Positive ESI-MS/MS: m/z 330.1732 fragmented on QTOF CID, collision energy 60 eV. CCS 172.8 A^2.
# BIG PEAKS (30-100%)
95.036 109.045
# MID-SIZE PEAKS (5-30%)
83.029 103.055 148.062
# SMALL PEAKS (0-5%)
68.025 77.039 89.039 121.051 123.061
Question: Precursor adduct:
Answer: [M+H]+
Question: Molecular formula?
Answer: C17H20FN5O
Question: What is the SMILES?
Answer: c1c(COC)nc2ncnn2c1NCC(C)(C)c1ccc(F)cc1
